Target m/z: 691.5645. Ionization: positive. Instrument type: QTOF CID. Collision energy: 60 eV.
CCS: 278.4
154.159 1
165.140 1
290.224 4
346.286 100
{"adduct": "[2M+H]+", "formula": "C21H35N3O", "groups": "amide; pyrrolidine; pyrazole", "smiles": "Cc1nn(CC(C)C)c(C)c1CC(=O)N1CC2(C)CC1CC(C)(C)C2"}
